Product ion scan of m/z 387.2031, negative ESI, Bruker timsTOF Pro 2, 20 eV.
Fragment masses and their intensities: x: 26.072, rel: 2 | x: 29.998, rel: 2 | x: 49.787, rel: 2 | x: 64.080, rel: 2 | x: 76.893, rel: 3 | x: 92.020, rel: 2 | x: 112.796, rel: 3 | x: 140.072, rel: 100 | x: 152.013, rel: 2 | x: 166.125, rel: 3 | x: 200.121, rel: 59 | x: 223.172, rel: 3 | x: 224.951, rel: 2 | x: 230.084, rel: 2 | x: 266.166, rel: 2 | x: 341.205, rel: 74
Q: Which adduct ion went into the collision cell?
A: [M+HCOO]-
Q: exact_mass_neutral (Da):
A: 342.2056
Q: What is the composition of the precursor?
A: C20H27N4O4-
Q: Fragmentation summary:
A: 200.121 C12H14N3-, 140.072 C7H10NO2-
Q: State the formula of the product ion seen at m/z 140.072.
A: C7H10NO2-
Q: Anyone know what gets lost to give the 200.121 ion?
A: C8H13NO4
Q: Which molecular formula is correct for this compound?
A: C19H26N4O2
Q: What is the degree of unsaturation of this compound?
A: 9
Q: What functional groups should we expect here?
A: alcohol; urea; benzene ring; pyrazole
Q: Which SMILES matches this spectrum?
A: CC(C)n1nc(-c2ccccc2)cc1NC(=O)NC1CCCCC1O
